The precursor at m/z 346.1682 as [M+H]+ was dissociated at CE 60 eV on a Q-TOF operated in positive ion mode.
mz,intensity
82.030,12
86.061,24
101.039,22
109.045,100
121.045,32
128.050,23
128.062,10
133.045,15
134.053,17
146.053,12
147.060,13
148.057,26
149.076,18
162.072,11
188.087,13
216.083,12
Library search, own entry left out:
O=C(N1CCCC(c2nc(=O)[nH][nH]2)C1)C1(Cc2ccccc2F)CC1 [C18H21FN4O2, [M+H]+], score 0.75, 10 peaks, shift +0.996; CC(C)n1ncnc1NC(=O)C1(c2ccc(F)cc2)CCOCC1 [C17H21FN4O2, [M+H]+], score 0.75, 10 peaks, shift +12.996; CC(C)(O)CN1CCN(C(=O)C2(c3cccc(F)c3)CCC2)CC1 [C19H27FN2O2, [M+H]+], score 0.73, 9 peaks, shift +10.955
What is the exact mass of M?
345.1601
Formula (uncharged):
C17H20FN5O2
Inferred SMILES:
C1CCN(C(=O)c2cn(CC(=O)N(C)C)nn2)C1c1cccc(F)c1
